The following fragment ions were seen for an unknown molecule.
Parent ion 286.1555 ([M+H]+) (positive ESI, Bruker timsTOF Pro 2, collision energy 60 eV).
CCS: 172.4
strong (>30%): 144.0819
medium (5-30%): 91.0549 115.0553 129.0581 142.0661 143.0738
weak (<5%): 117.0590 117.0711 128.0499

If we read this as [M+H]+, the neutral should be 286.1555 - 1.0073 = 285.1482 Da.
Even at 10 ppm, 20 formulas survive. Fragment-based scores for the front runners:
C7H21FN7O2P +1.4 ppm, 78%
C16H19N3O2 +1.7 ppm, 100%
C9H16FN9O +7.2 ppm, 98%
C16H19N3O2 (+1.7 ppm, RDBE 9) gives the best fit to the product ions.
Sub-formulas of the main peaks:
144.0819 C10H10N+, loss of C6H10N2O2
143.0738 C10H9N+, loss of C6H11N2O2
142.0661 C10H8N+, loss of C6H12N2O2
129.0581 C9H7N+, loss of C7H13N2O2
115.0553 C9H7+, loss of C7H13N3O2
Observed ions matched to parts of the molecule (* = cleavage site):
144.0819 *Cc1c[nH]c2c(C)cccc12
143.0738 *Cc1c[nH]c2c(C)cccc12
142.0661 *Cc1c[nH]c2c(C)cccc12
129.0581 *c1c[nH]c2c(C)cccc12
Compound: N1(C(=O)Cc2c[nH]c3c(C)cccc23)CC(=O)N(CC)C1; Formula: C16H19N3O2
